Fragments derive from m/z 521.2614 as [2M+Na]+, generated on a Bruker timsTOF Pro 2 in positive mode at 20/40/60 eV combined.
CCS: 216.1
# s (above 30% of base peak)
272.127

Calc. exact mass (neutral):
249.1365
Molecular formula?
C14H19NO3
